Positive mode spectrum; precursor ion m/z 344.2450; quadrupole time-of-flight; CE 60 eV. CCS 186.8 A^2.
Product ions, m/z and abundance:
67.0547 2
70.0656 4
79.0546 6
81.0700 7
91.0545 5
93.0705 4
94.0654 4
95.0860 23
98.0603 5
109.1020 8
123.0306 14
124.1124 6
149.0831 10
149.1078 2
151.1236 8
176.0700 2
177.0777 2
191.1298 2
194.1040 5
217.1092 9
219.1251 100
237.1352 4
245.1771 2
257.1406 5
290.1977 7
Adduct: [M+H]+
Formula: C19H29N5O
Smiles: C(C(=C)C)n1c(C(=O)N2CCCC2)nnc1N1CC2CCCCC2C1
